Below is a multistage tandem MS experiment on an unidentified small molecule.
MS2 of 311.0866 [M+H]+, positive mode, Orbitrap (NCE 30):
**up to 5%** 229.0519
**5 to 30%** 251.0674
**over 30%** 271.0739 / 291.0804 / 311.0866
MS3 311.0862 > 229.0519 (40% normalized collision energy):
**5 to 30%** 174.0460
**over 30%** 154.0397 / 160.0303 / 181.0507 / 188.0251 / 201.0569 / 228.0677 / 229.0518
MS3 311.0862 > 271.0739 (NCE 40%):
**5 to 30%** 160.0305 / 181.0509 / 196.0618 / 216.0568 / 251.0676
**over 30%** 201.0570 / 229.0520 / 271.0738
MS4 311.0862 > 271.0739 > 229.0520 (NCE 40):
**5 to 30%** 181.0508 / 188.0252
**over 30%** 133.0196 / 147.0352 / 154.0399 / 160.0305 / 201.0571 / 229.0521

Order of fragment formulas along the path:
C12H10F3N6O+ -(F2H2)-> C12H8FN6O+ -(CH2N2)-> C11H6FN4O+
1. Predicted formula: C12H9F3N6O
2. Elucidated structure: Cn1cc(NC(=O)c2ccc3nncn3c2)c(C(F)(F)F)n1
